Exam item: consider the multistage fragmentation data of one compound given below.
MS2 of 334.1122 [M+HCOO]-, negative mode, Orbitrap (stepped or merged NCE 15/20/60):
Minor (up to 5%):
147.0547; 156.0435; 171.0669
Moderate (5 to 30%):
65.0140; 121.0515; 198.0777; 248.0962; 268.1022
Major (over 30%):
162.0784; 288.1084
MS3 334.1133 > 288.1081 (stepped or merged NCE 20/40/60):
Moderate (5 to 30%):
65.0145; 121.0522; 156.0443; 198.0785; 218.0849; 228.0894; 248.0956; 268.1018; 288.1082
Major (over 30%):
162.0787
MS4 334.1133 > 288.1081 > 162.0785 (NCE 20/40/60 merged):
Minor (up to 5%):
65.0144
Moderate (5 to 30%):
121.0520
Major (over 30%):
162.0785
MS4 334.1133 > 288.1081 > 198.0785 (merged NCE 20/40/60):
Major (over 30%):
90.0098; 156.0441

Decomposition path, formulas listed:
C12H15F3N5O3- -(CH2O2)-> C11H13F3N5O- -(C4H5F3O)-> C7H8N5-
{"formula": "C11H14F3N5O", "smiles": "Cc1nc(NC(CO)CC(F)(F)F)c2cnn(C)c2n1"}
